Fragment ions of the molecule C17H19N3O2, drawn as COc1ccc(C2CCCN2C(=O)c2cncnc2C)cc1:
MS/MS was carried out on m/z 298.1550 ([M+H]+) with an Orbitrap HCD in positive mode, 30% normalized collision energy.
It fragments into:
MODERATE (5–30 %)	70.0650	123.0553	178.1229	298.1558
INTENSE (> 30 %)	121.0396	161.0962	176.1073	229.0976
